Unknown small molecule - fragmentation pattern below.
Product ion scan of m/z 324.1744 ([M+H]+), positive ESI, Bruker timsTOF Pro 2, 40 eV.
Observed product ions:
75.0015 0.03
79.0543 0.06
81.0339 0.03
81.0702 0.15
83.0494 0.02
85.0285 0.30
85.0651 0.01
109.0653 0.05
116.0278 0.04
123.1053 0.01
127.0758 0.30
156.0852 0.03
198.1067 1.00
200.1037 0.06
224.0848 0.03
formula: C16H25N3O2S
smiles: O=C(CCC1CCCO1)Nc1nnc(CC2CCCCC2)s1
name: N-[5-(cyclohexylmethyl)-1,3,4-thiadiazol-2-yl]-3-(oxolan-2-yl)propanamide
